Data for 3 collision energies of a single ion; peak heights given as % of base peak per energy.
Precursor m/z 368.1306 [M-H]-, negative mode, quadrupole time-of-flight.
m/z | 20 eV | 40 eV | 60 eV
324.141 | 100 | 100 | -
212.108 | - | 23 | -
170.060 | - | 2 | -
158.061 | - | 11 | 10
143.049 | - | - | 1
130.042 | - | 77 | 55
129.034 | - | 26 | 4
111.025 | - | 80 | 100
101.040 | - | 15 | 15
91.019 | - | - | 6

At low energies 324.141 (C20H19FNO2-) dominates the spectrum; 111.025 (C6H4FO-) does so at high energies.
{"fragments": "324.141 C20H19FNO2-, 212.108 C14H14NO-, 158.061 C10H8NO-, 130.042 C9H6O-, 129.034 C9H5O-, 111.025 C6H4FO-, 101.040 C8H5-", "formula": "C21H20FNO4", "smiles": "O=C(O)c1cc2cc(CN3CCC(Oc4ccc(F)cc4)CC3)ccc2o1"}
